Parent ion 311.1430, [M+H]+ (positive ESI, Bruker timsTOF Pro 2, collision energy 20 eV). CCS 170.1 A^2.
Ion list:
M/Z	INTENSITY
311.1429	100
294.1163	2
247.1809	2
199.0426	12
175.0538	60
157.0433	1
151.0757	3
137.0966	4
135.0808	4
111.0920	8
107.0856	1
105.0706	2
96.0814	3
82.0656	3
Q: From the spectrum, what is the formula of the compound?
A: C15H22N2O3S
Q: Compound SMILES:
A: COc1cc(C)cc(C)c1S(=O)(=O)N1CCC2CNCC21
